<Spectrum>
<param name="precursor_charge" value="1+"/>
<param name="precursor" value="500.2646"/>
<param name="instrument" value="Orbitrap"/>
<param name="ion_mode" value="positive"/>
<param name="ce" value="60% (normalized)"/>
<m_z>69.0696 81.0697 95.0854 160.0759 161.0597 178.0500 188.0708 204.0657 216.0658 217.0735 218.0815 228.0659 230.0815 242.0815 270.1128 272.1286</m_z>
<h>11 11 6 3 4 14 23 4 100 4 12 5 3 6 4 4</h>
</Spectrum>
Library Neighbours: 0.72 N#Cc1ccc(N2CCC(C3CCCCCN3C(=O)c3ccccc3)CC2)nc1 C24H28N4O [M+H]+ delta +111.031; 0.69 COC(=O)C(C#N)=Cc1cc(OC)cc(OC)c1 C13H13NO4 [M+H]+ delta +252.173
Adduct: [M+H]+
Formula: C28H37NO7
Fragments: 216.0658 C12H10NO3+; 188.0708 C11H10NO2+; 178.0500 C9H8NO3+
Groups: carboxylic acid; lactam; phenol; benzene ring; prenyl
Smiles: CC(C)=CCCC(C)=CCCC(C)=CCc1c(O)cc2c(c1O)CN(C(CCC(=O)O)C(=O)O)C2=O
